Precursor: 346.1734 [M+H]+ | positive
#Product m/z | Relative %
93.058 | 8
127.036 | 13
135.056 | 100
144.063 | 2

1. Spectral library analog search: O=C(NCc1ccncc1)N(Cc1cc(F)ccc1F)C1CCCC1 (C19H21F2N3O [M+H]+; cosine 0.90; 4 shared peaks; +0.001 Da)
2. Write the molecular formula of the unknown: C19H21F2N3O
3. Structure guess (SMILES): O=C(NCc1cccnc1)N(Cc1cc(F)ccc1F)C1CCCC1
4. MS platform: Bruker timsTOF Pro 2
5. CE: 40 eV
6. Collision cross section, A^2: 182.9
